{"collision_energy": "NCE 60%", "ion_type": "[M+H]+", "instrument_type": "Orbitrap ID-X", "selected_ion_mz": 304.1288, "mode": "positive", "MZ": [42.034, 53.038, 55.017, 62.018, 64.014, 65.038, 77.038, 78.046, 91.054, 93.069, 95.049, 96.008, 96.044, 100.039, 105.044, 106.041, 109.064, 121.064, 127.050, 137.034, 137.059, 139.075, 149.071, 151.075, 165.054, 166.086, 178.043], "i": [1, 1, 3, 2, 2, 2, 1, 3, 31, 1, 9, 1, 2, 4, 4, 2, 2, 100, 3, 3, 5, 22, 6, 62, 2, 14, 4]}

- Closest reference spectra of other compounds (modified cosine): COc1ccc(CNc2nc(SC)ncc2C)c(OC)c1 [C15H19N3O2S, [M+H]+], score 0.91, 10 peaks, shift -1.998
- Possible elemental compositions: C15H17N3O4 (-1.3 ppm), C10H18ClN7O2 (+1.6 ppm), C9H18N7O3P (+2.1 ppm), C7H19ClFN7O3 (-2.2 ppm), C10H20F3N3O2S (-4.3 ppm); 14 CHNOPSFCl formulas within 5 ppm
- State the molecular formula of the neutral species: C15H17N3O4
- Top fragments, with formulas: 166.086 C9H12NO2+, 151.075 C9H11O2+, 139.075 C8H11O2+, 137.059 C8H9O2+, 121.064 C8H9O+, 95.049 C6H7O+, 91.054 C7H7+
